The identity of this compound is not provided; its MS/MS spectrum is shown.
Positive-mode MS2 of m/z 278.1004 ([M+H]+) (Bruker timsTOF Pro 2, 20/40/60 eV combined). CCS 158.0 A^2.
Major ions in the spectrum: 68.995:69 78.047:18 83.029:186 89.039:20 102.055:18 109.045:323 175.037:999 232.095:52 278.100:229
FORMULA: C12H14F3NO3
SMILES: CC(C(=O)O)N(C)Cc1cccc(OC(F)(F)F)c1
NAME: 2-[methyl({[3-(trifluoromethoxy)phenyl]methyl})amino]propanoic acid
